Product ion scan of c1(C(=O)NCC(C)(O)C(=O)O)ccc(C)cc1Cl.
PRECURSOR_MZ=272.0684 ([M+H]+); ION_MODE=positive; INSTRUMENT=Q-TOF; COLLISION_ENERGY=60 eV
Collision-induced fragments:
153.0107:22[C8H6ClO+] 125.0159:100[C7H6Cl+] 99.0004:36 90.0474:14[C7H6+] 89.0394:56[C7H5+]
Collision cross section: 156.4
